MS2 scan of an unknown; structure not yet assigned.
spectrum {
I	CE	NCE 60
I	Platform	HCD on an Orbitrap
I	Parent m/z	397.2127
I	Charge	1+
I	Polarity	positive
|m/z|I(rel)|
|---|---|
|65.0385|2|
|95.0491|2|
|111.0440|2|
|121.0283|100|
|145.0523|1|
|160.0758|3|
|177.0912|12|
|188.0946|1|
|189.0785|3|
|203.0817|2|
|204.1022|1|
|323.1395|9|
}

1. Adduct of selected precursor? [M+H]+
2. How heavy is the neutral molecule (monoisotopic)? 396.2049
3. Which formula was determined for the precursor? C23H29N2O4+
4. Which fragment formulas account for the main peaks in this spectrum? 323.1395 C19H19N2O3+; 177.0912 C11H13O2+; 160.0758 C10H10NO+; 121.0283 C7H5O2+
5. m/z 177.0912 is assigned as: C11H13O2+
6. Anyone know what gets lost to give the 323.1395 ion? C4H10O
7. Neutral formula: C23H28N2O4
8. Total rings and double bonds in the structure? 11
9. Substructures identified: amide, lactam, methoxy, benzene ring
10. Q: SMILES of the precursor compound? C1(=O)CCCCN1c1cc(NC(=O)c2ccc(OCCCC)cc2)ccc1OC
